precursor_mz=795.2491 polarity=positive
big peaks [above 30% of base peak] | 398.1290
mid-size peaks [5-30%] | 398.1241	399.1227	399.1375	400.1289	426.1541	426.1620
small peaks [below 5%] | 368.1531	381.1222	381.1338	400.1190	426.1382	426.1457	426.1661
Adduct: [2M+H]+
Formula: C19H19N5O3S
Instrument: Bruker timsTOF Pro 2
Collision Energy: 20 eV
Ccs: 268.5
